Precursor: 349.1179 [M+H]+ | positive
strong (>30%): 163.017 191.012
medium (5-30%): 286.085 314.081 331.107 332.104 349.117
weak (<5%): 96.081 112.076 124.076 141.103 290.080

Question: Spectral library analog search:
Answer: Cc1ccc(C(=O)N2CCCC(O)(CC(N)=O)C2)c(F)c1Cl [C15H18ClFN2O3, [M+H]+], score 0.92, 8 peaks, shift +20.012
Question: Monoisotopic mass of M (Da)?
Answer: 348.1097
Question: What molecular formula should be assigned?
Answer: C15H16F4N2O3
Question: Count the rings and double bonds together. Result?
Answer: 7
Question: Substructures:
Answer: amide, alcohol, benzene ring, piperidine, trifluoromethyl, aryl fluoride
Question: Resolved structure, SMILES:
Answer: NC(=O)CC1(O)CCCN(C(=O)c2cc(F)cc(C(F)(F)F)c2)C1
Question: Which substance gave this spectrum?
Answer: 2-{1-[3-fluoro-5-(trifluoromethyl)benzoyl]-3-hydroxypiperidin-3-yl}acetamide
Question: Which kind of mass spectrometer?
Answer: Bruker timsTOF Pro 2
Question: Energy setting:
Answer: 20/40/60 eV combined
Question: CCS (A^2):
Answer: 175.4
